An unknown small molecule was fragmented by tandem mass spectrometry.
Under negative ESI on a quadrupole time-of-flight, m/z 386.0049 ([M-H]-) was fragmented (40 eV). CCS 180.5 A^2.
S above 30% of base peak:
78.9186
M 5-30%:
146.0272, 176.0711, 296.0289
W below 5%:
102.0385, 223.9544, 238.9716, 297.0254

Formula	C15H18BrNO4S
Smiles	COc1ccc(CCC(=O)NC2(C(=O)O)CCSC2)cc1Br
